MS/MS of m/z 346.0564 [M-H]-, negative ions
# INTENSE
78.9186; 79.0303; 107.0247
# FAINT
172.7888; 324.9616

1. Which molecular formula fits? C16H18BrN3O
2. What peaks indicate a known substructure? 78.9186 = bromide
3. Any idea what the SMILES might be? Brc1ccc(C2CCN(C(=O)Cc3ccn[nH]3)CC2)cc1
4. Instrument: Bruker timsTOF Pro 2
5. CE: 60 eV
6. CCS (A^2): 174.6
